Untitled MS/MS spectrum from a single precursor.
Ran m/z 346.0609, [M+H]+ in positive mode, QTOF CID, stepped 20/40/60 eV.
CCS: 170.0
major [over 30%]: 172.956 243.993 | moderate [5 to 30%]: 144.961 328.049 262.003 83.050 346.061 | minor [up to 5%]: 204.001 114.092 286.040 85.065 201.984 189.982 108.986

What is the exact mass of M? 345.0535
Which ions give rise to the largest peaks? 328.049 C15H16Cl2NO3+, 262.003 C10H10Cl2NO3+, 243.993 C10H8Cl2NO2+, 172.956 C7H3Cl2O+, 144.961 C6H3Cl2+
Predicted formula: C15H17Cl2NO4
Which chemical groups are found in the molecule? carboxylic acid; amide; benzene ring; aryl chloride
Inferred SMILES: O=C(O)CCN(C(=O)c1cc(Cl)ccc1Cl)C1CCOCC1
